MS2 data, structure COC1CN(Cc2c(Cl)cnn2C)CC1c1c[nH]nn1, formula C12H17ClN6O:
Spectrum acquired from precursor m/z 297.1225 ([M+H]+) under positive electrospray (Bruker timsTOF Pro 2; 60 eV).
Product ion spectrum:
strong (>30%): 129.022 [C5H6ClN2+]
medium (5-30%): 87.996 102.011
weak (<5%): 67.043 [C4H5N+] 75.001 80.050 [C5H6N+] 85.993 89.003 101.003
